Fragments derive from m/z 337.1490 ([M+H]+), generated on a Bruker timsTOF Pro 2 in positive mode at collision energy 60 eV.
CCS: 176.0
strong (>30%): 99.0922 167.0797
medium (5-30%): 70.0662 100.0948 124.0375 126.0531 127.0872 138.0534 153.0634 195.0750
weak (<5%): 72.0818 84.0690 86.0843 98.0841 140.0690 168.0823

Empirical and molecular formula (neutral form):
C13H19F3N4O3
Functional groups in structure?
amide; lactam; tertiary amine; piperazine; trifluoromethyl
Annotation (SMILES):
CN1CCN(CC(=O)N2CCN(CC(F)(F)F)C(=O)C2)CC1=O
